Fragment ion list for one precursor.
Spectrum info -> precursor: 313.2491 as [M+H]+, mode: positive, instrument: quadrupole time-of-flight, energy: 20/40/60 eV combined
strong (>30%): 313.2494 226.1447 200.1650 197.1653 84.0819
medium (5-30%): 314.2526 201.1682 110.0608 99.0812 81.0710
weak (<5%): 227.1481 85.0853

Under [M+H]+, neutral M equals 313.2491 - 1.0073 = 312.2418 Da.
Within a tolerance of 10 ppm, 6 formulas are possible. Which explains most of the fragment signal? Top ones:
C17H32N2O3 +1.7 ppm, 44%
C15H29FN6 -6.2 ppm, 0%
C10H29FN8O2 +6.6 ppm, 0%
C17H32F4 -7.0 ppm, 0%
C15H31F3N2O +9.5 ppm, 0%
Since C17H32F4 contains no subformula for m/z 200.1650, and C17H32N2O3 yields C11H22NO2+, the latter is preferred.
The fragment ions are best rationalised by C17H32N2O3 (delta +1.7 ppm, RDBE 3).
What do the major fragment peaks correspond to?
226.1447 C12H20NO3+, loss of C5H13N
200.1650 C11H22NO2+, loss of C6H11NO
197.1653 C11H21N2O+, loss of C6H12O2
110.0608 C6H8NO+, loss of C11H25NO2
99.0812 C6H11O+, loss of C11H22N2O2
84.0819 C5H10N+, loss of C12H23NO3; tetrahydropyridinium (piperidine type)
81.0710 C6H9+, loss of C11H24N2O3
Which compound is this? 4-[(oxan-2-yl)methoxy]-N-(pentan-3-yl)piperidine-1-carboxamide, C17H32N2O3, SMILES CCC(CC)NC(=O)N1CCC(OCC2CCCCO2)CC1.
